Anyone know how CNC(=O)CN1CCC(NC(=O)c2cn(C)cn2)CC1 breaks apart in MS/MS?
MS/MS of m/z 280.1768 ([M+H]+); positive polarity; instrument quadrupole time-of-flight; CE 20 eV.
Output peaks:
96.081 [179]
101.071 [81]
109.041 [37]
153.103 [34]
155.118 [545]
178.097 [277]
192.114 [70]
221.140 [237]
280.177 [999]
CCS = 167.7
